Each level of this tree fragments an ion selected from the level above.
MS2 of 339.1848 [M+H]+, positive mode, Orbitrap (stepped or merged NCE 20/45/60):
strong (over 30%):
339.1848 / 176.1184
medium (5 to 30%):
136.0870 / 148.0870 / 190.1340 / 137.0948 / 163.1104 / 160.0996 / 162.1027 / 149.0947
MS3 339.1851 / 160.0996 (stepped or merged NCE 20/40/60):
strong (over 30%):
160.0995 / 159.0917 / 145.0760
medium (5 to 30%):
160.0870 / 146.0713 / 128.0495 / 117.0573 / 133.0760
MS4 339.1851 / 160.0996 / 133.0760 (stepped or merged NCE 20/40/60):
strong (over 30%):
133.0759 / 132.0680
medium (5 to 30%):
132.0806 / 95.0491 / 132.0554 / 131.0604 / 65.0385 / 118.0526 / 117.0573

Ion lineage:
C16H27N4O2S+, minus C6H15N2O2S gives C10H12N2+, minus C2H3 gives C8H9N2+
- Neutral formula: C16H26N4O2S
- Structure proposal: Cc1ncnc(N2CCC(S(=O)(=O)N3CCCCC3)CC2)c1C
